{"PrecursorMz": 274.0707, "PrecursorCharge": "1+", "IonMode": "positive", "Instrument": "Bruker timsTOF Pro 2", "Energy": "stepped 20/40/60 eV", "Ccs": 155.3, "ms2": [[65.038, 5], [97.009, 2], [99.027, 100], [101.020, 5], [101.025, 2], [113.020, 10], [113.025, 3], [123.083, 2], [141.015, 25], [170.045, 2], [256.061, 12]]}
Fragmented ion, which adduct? [M+H]+. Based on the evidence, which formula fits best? C12H13F2NO2S. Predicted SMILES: O=C(NCC1(O)CCSC1)c1cccc(F)c1F.
